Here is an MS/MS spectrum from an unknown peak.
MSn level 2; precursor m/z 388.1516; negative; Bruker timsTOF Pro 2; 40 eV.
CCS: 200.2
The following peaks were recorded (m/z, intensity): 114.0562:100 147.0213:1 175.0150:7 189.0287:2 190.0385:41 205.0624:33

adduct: [M-H]-
neutral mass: 389.1587
precursor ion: C19H22N3O6-
fragments: 205.0624 C10H9N2O3-, 190.0385 C9H6N2O3-, 114.0562 C5H8NO2-
formula: C19H23N3O6
rdbe: 10
groups: carboxylic acid; amide; methoxy; benzene ring; pyrrolidine; pyrimidine
smiles: COc1cc2ncn(CCCC(=O)N3CCCC3C(=O)O)c(=O)c2cc1OC
name: 1-[4-(6,7-dimethoxy-4-oxo-3,4-dihydroquinazolin-3-yl)butanoyl]pyrrolidine-2-carboxylic acid
